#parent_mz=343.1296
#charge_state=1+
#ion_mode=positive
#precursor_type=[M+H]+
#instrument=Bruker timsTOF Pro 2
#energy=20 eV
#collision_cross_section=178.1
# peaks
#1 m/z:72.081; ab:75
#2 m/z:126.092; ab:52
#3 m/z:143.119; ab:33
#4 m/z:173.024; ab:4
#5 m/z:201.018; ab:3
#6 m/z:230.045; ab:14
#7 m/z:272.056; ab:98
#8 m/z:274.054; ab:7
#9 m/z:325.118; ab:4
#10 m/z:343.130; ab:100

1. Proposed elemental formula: C16H20F2N2O2S
2. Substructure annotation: amide; thioether; benzene ring; pyrrolidine; aryl fluoride
3. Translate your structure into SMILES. O=C(CCSc1cc(F)ccc1F)NCCC(=O)N1CCCC1
